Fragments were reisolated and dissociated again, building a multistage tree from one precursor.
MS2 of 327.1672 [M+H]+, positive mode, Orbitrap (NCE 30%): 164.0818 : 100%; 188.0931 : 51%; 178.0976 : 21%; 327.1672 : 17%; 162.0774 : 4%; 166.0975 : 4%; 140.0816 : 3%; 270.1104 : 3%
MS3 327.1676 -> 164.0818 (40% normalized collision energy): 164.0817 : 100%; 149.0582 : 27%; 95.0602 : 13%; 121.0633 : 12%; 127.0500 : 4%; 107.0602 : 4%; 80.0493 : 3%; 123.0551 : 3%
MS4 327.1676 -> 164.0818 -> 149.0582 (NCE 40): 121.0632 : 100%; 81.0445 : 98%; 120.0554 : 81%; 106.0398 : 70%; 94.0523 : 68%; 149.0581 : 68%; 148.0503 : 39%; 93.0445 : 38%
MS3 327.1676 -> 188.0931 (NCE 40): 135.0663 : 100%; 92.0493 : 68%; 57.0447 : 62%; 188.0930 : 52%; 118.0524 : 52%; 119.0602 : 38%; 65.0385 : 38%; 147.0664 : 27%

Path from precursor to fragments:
C15H19N8O+ -(C7H9N5)-> C8H10N3O+ -(CH3)-> C7H7N3O+
C15H19N8O+ -(C6H9N3O)-> C9H10N5+
What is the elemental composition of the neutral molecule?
C15H18N8O
Proposed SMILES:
n1c(N2CC(N(C)c3nccn(C)c3=O)C2)ccc2nnc(C)n12
